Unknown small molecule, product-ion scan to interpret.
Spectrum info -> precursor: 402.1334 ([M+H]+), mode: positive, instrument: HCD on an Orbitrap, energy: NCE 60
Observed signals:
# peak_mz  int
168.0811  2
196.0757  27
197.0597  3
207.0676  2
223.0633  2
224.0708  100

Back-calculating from [M+H]+, 402.1334 - 1.0073 yields a neutral mass of 401.1261 Da.
Of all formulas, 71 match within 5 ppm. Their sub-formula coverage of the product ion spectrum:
C24H19NO5 -0.5 ppm, 100%
C19H20ClN5O3 +1.6 ppm, 100%
C15H21F2N7S2 -1.7 ppm, 100%
C18H20N5O4P +2.1 ppm, 100%
Result: C24H19NO5 (-0.5 ppm, RDBE 16). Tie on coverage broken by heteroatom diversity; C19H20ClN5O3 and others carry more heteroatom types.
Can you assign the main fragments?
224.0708 C14H10NO2+, loss of C10H10O3
196.0757 C13H10NO+, loss of C11H10O4
Everything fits Oxyphenisatin acetate, C24H19NO5, SMILES c1(C2(c3ccc(OC(C)=O)cc3)C(=O)Nc3ccccc32)ccc(OC(C)=O)cc1.
